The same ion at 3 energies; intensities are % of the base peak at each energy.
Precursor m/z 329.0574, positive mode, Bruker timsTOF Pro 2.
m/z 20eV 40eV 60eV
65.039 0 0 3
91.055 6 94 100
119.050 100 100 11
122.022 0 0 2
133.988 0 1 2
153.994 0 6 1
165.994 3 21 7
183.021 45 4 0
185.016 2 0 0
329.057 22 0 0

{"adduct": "[M+H]+", "formula": "C14H11F3N2O2S", "name": "N-{[4-(trifluoromethyl)-1,3-thiazol-2-yl]methyl}-2,3-dihydro-1-benzofuran-3-carboxamide", "smiles": "O=C(NCc1nc(C(F)(F)F)cs1)C1COc2ccccc21"}
